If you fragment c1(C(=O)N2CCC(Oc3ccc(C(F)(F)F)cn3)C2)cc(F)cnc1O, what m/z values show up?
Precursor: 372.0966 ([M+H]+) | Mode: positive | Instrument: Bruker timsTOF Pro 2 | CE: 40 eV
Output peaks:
strong (>30%): 140.0147
medium (5-30%): 70.0659 112.0200 164.0323
weak (<5%): 191.0620 192.0460 209.0728 216.0632
CCS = 175.8
